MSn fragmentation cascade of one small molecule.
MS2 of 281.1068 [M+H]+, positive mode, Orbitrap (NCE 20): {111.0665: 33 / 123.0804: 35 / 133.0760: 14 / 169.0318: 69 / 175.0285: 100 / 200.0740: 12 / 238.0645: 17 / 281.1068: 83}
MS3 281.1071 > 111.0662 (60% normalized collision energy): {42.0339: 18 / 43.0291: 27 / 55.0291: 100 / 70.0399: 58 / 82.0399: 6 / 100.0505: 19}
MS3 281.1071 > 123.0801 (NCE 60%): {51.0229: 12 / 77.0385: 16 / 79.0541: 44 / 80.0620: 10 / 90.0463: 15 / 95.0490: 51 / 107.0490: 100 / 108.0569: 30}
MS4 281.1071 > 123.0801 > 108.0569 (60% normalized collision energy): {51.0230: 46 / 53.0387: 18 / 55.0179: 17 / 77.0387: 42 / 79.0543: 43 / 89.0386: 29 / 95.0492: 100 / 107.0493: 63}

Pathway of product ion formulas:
C12H17N4O2S+ -(C8H10O2S)-> C4H7N4+
- what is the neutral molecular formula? C12H16N4O2S
- Structure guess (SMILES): c1(C)cc(C)ccc1S(=O)(=O)N(C)Cc1ncn[nH]1
